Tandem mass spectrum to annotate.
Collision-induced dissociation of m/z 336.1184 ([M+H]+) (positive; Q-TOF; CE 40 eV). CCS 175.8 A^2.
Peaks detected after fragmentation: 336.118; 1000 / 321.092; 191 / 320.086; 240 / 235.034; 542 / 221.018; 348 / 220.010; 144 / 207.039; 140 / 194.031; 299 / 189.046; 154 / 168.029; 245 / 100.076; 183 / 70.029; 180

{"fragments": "235.034 C11H8FN2OS+, 221.018 C10H6FN2OS+, 194.031 C9H7FN2S+", "formula": "C16H18FN3O2S", "name": "4-[1-(4-fluorophenyl)-2-(methylsulfanyl)-1H-imidazole-5-carbonyl]-2-methylmorpholine", "smiles": "C1CN(C(=O)c2cnc(SC)n2-c2ccc(F)cc2)CC(C)O1"}
